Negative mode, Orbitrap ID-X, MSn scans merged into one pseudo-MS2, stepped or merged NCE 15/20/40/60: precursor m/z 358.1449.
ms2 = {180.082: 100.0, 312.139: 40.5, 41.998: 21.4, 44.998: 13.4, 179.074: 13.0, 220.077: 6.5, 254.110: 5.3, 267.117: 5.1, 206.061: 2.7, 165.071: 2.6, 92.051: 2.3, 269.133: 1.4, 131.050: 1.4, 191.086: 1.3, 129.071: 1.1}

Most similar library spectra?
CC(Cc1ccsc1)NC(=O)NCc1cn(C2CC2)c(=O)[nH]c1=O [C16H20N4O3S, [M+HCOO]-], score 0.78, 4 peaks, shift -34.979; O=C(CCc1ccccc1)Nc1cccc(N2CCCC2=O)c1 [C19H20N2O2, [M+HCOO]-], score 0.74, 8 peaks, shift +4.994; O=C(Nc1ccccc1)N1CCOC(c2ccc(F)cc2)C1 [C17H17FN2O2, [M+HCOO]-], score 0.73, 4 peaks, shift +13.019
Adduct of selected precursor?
[M+HCOO]-
Monoisotopic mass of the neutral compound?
313.1467
What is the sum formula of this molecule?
C22H19NO
Determine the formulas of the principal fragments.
312.139 C22H18NO-, 220.077 C15H10NO-, 180.082 C13H10N-, 179.074 C13H9N-, 41.998 CNO-
Key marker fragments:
41.998 = cyanate
Moieties:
amide, benzene ring
Proposed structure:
O=C(CCc1ccccc1)Nc1ccc2c(c1)Cc1ccccc1-2
